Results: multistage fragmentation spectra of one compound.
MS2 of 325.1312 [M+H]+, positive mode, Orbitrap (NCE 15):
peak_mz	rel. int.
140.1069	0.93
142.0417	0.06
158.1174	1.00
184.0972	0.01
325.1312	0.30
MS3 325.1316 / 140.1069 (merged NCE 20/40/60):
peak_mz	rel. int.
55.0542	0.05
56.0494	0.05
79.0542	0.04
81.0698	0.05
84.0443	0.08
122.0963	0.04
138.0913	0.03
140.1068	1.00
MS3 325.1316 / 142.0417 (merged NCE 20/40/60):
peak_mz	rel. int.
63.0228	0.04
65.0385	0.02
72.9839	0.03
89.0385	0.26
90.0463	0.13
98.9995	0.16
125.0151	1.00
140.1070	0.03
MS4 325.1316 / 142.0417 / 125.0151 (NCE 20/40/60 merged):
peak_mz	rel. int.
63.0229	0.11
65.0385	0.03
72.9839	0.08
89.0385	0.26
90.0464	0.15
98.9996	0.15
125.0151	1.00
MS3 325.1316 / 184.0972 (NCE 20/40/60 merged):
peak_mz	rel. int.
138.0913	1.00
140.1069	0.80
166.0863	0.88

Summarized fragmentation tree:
C16H22ClN2O3+, minus C8H8ClNO2 gives C8H14NO+
C16H22ClN2O3+, minus C9H13NO3 gives C7H9ClN+, minus H3N gives C7H6Cl+
C16H22ClN2O3+, minus C7H8ClN gives C9H14NO3+
1. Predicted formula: C16H21ClN2O3
2. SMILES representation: C1CCN(C(=O)NCc2cccc(Cl)c2)C(CCC(=O)O)C1
